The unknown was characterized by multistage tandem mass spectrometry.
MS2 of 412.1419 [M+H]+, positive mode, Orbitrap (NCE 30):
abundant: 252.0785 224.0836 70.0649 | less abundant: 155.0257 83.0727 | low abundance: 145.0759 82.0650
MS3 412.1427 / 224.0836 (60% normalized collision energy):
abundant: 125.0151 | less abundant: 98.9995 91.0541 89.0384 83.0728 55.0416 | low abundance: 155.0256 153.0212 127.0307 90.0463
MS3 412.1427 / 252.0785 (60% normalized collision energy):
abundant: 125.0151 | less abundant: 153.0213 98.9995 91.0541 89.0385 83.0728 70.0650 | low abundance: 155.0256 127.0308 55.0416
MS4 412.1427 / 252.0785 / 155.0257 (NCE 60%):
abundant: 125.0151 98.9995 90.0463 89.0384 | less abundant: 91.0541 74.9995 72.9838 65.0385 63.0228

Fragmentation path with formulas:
C22H23ClN3O3+, minus C10H8N2O2 gives C12H15ClNO+
C22H23ClN3O3+, minus C9H8N2O gives C13H15ClNO2+, minus C5H7NO gives C8H8ClO+
- Deduce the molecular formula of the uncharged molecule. C22H22ClN3O3
- Structure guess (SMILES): Cc1cccc(-c2noc(C3CCCN3C(=O)COc3ccc(Cl)cc3C)n2)c1
- Name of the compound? 2-(4-CHLORO-2-METHYLPHENOXY)-1-{2-[3-(3-METHYLPHENYL)-1,2,4-OXADIAZOL-5-YL]PYRROLIDIN-1-YL}ETHAN-1-ONE
